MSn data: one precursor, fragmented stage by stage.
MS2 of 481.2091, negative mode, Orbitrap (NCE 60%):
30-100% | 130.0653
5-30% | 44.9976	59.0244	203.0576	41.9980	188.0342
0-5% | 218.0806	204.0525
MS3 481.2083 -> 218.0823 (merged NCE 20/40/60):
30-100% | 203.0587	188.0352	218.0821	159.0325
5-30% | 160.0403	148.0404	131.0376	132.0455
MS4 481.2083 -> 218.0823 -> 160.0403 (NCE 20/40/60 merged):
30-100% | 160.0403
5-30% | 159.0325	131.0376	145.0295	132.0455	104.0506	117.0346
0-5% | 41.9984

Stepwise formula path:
C25H29N4O6- -(C13H17N3O3)-> C12H12NO3- -(C3H6O)-> C9H6NO2-
{"adduct": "[M+HCOO]-", "formula": "C24H28N4O4", "smiles": "c1cccc2cc(C)n(CCNC(=O)NC3CC(=O)N(c4ccc(OC)c(OC)c4)C3)c12"}
